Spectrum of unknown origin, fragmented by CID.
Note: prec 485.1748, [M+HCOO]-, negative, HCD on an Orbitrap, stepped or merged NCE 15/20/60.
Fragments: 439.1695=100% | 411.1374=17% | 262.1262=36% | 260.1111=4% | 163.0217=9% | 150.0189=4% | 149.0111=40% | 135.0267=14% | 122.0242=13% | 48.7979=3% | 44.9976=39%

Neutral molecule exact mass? 440.1770. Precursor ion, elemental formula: C25H29N2O6S-. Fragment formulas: 439.1695 C24H27N2O4S-; 411.1374 C22H23N2O4S-; 262.1262 C15H20NOS-; 163.0217 C9H7OS-; 150.0189 C7H4NO3-; 149.0111 C7H3NO3-; 135.0267 C8H7S-; 122.0242 C6H4NO2-. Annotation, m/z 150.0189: C7H4NO3-. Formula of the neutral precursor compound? C24H28N2O4S. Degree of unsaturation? 12. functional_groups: amide; benzene ring; piperidine; thiophene. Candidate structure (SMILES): CC1CCN(C(=O)c2cc3c(s2)CCC(C(=O)Nc2ccc4c(c2)OCCO4)C3)CC1.
